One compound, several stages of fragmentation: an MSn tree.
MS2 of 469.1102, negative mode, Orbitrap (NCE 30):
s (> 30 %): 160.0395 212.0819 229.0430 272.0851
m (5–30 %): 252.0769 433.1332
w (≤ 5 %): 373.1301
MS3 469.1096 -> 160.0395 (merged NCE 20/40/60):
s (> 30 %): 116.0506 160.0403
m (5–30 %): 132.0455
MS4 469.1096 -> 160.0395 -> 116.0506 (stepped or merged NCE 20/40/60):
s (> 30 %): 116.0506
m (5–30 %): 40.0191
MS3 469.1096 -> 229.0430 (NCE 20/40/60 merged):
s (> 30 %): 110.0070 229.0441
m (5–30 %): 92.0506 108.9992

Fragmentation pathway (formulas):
C23H22ClN4O3S- -(C14H16ClN3OS)-> C9H6NO2- -(CO2)-> C8H6N-
{"adduct": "[M+Cl]-", "formula": "C23H22N4O3S", "smiles": "O=C(CNC(=O)c1ccccc1)NCCSc1ccc(C(=O)Nc2ccccc2)cn1", "name": "N-PHENYL-6-({2-[2-(PHENYLFORMAMIDO)ACETAMIDO]ETHYL}SULFANYL)PYRIDINE-3-CARBOXAMIDE"}
